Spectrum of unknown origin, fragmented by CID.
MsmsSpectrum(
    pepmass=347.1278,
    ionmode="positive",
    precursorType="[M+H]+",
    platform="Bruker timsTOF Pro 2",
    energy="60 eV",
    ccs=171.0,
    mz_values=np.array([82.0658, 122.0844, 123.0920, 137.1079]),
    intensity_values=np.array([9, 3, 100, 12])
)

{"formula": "C17H19ClN4O2", "smiles": "C(Cc1nc(-c2cccc(Cl)c2OC)no1)c1c(C)nn(C)c1C"}
